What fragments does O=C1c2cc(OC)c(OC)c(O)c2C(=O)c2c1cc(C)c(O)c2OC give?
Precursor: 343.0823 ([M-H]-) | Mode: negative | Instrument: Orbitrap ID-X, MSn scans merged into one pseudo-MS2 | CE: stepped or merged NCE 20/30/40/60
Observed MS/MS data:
mz[158.0372] = 20 C10H6O2- / mz[186.0321] = 21 / mz[198.0321] = 4 / mz[214.0270] = 68 / mz[242.0217] = 41 / mz[256.0375] = 5 / mz[270.0165] = 28 / mz[285.0401] = 38 C15H9O6- / mz[298.0114] = 26 / mz[313.0351] = 60 C16H9O7- / mz[328.0586] = 100 C17H12O7- / mz[343.0818] = 62 C18H15O7-
